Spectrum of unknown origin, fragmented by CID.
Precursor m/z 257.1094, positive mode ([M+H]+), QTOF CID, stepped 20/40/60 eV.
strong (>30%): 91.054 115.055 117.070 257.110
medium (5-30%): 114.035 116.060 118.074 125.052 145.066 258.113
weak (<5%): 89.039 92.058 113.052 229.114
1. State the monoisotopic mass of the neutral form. 256.1012
2. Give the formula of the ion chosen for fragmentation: C15H14FN2O+
3. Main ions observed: 145.066 C10H9O+, 125.052 C6H6FN2+, 115.055 C9H7+, 91.054 C7H7+
4. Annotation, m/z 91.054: C7H7+
5. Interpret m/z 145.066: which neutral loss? C5H5FN2
6. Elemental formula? C15H13FN2O
7. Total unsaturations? 10
8. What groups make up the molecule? amide, benzene ring, pyridine, aryl fluoride
9. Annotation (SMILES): O=C(Nc1ccncc1F)C1(c2ccccc2)CC1
